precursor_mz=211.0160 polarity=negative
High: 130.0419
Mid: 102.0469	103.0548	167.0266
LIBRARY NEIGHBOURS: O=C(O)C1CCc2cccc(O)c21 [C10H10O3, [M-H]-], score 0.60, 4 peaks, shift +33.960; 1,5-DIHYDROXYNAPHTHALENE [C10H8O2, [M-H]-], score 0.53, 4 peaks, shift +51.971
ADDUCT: [M-H]-
FORMULA: C10H9ClO3
FRAGMENTS: 167.0266 C9H8ClO-, 130.0419 C9H6O-, 103.0548 C8H7-, 102.0469 C8H6-
SMILES: O1CCC(C(=O)O)c2cccc(Cl)c21
INSTRUMENT: Orbitrap ID-X
COLLISION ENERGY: NCE 60%
